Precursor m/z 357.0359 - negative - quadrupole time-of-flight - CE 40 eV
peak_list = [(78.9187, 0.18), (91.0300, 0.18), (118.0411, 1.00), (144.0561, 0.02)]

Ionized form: [M-H]-. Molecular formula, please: C16H15BrN4O. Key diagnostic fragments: 78.9187 = bromide. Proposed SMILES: Cc1ccc(Br)cc1C(=O)NCCNc1ccc(C#N)cn1.
